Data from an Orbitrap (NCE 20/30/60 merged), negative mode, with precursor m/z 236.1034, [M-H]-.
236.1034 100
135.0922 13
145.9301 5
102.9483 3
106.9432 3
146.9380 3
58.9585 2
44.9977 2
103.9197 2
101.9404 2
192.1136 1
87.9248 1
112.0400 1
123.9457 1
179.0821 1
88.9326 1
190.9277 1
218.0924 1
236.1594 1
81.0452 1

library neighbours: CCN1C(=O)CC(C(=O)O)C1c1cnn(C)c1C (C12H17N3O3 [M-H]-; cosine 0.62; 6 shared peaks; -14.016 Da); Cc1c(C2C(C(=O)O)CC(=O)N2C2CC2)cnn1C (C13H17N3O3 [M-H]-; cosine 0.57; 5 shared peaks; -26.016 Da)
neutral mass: 237.1113
formula: C11H15N3O3
fragments: 135.0922 C8H11N2-
smiles: Cc1c(C2C(C(=O)O)CC(=O)N2C)cnn1C
